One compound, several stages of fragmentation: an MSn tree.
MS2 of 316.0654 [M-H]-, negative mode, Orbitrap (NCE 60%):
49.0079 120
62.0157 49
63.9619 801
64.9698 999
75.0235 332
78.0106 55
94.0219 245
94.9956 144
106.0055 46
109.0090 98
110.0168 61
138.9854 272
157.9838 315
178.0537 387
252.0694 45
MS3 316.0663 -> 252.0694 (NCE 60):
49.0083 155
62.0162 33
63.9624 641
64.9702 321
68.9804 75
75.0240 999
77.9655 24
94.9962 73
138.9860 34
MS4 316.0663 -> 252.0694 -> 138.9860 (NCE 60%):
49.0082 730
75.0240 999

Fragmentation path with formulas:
C13H15FNO5S- -(CHFO2)-> C12H14NO3S- -(C6H11NO)-> C6H3O2S-
formula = C13H16FNO5S
smiles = COC1CCN(S(=O)(=O)c2ccc(C(=O)O)cc2F)CC1
